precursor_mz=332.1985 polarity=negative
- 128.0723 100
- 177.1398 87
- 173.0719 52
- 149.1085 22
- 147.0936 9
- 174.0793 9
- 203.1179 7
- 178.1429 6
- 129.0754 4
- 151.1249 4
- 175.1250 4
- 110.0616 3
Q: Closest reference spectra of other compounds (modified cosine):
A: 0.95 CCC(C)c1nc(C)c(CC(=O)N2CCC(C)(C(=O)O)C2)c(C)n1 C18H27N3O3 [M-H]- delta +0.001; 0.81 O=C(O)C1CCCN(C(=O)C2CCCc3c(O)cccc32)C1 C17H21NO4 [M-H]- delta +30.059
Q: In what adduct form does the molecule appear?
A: [M-H]-
Q: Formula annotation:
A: C18H27N3O3
Q: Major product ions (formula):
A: 177.1398 C11H17N2-, 173.0719 C10H9N2O-, 128.0723 C6H10NO2-
Q: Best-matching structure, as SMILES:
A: CCC(C)c1nc(C)c(CC(=O)NC2CCC(C(=O)O)C2)c(C)n1
Q: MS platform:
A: Bruker timsTOF Pro 2
Q: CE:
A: 60 eV
Q: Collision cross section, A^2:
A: 190.4
